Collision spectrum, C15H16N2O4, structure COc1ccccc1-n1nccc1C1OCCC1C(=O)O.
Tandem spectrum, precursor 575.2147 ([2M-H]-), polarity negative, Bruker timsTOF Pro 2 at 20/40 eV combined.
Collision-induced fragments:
pico 181.0775 intens. 13 "C12H9N2-"; pico 182.0855 intens. 7 "C12H10N2-"; pico 198.0805 intens. 6 "C12H10N2O-"; pico 287.1044 intens. 100 "C15H15N2O4-"
CCS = 229.9
